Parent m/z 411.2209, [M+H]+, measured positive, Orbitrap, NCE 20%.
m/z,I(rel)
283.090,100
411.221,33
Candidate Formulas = C21H32FN2O3P (+0.4 ppm), C23H30N4OS (-1.0 ppm), C10H26F4N10O3 (+2.6 ppm), C19H33ClF2N2O3 (-2.8 ppm), C13H31N8O5P (-4.6 ppm); 45 CHNOPSFCl formulas within 5 ppm
Formula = C23H30N4OS
Precursor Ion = C23H31N4OS+
Groups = amide; tertiary amine; thioether; benzene ring; pyridine; piperazine
Name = 4-{5-[4-(4-PROPYLPIPERAZINE-1-CARBONYL)PHENYL]PYRIDIN-2-YL}THIOMORPHOLINE
Smiles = CCCN1CCN(C(=O)c2ccc(-c3ccc(N4CCSCC4)nc3)cc2)CC1
